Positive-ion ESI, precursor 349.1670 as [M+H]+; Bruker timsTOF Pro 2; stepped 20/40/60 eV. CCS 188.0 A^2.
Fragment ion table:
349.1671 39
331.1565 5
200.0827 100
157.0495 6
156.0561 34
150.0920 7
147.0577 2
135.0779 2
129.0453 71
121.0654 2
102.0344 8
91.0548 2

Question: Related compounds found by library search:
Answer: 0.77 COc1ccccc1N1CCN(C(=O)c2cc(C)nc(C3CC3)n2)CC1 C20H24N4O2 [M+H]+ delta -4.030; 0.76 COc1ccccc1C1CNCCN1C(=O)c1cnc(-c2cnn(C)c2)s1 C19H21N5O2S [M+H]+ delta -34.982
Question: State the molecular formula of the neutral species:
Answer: C20H20N4O2
Question: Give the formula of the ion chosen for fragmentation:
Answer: C20H21N4O2+
Question: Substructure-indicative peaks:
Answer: 91.0548 = benzyl/tropylium
Question: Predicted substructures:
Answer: amide; methoxy; secondary amine; benzene ring; piperazine
Question: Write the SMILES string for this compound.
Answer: COc1ccccc1C1CN(C(=O)c2cnc3ccccc3n2)CCN1
